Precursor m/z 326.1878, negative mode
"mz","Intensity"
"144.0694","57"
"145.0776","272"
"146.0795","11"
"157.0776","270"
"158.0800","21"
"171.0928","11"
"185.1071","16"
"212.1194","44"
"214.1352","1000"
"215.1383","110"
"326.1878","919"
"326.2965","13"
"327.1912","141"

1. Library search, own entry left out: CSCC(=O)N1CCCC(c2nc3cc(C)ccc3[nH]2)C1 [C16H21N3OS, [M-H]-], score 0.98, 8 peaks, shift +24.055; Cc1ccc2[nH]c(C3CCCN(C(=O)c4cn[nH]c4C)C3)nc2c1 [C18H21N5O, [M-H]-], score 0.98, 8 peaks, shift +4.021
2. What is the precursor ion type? [M-H]-
3. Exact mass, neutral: 327.1947
4. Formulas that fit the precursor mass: C19H25N3O2 (+1.2 ppm), C17H30NO3P (-3.8 ppm), C14H26ClN7 (+3.8 ppm); 27 CHNOPSFCl formulas within 10 ppm
5. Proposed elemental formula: C19H25N3O2
6. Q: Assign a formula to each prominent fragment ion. 214.1352 C13H16N3-; 212.1194 C13H14N3-; 157.0776 C10H9N2-; 145.0776 C9H9N2-; 144.0694 C9H8N2-
7. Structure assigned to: 2-cyclopropyl-2-methoxy-1-[3-(5-methyl-1H-1,3-benzodiazol-2-yl)piperidin-1-yl]ethan-1-one
8. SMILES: COC(C(=O)N1CCCC(c2nc3cc(C)ccc3[nH]2)C1)C1CC1
9. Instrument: Bruker timsTOF Pro 2
10. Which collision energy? 20/40/60 eV combined
11. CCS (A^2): 183.0
